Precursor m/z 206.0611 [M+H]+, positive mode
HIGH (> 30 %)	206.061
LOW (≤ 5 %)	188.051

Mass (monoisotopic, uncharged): 205.0539
Anyone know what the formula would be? C11H8FNO2
Which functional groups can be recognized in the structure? carboxylic acid, benzene ring, pyridine, aryl fluoride
Compound: 7-fluoro-2-methylquinoline-3-carboxylic acid
What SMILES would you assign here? Cc1nc2cc(F)ccc2cc1C(=O)O
Instrument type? Orbitrap ID-X
Energy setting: NCE 20
